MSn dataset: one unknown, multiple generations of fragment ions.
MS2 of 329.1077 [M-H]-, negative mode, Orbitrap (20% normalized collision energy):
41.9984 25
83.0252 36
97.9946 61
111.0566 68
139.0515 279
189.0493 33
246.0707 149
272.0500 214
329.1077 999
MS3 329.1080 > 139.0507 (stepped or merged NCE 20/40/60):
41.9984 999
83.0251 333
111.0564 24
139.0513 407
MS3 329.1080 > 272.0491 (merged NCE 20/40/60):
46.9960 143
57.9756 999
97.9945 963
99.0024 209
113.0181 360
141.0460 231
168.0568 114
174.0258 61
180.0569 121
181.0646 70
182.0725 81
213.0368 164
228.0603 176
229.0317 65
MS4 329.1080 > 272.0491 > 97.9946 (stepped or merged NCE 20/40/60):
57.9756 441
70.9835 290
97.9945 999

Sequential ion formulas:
C16H17N4O2S- -(C10H10N2S)-> C6H7N2O2-
C16H17N4O2S- -(C3H7N)-> C13H10N3O2S- -(C10H8NO2)-> C3H2N2S-
1. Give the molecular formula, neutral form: C16H18N4O2S
2. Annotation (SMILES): C=CCNC(=O)CNC(=O)c1cccc(-n2ccnc2SC)c1
